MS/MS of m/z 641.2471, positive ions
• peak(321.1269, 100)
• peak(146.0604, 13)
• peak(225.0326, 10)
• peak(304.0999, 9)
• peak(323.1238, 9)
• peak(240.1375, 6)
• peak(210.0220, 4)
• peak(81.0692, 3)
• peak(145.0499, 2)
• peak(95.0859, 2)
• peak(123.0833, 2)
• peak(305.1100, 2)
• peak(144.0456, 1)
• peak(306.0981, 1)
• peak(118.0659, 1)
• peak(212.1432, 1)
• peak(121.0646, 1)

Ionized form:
[2M+H]+
Determine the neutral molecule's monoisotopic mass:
320.1195
What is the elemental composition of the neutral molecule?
C16H20N2O3S
What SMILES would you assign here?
NS(=O)(=O)c1ccc2c(c1)N(C(=O)CC1=CCCCC1)CC2
Which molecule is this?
1-[2-(cyclohex-1-en-1-yl)acetyl]-2,3-dihydro-1H-indole-6-sulfonamide
MS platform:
Bruker timsTOF Pro 2
Which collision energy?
stepped 20/40/60 eV
CCS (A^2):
239.2
